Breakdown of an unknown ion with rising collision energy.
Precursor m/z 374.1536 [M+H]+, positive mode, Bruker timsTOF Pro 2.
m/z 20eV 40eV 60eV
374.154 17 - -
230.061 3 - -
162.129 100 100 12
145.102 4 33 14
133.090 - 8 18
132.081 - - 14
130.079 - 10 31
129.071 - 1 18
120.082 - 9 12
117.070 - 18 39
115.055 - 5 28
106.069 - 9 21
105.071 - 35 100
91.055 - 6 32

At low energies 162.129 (C11H16N+) dominates the spectrum; 105.071 (C8H9+) does so at high energies.
Give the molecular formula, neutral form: C19H23N3O3S
Proposed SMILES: O=C(NCc1ccc(S(N)(=O)=O)cc1)NCC1(c2ccccc2C)CC1
Exam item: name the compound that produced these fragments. 3-{[1-(2-methylphenyl)cyclopropyl]methyl}-1-[(4-sulfamoylphenyl)methyl]urea
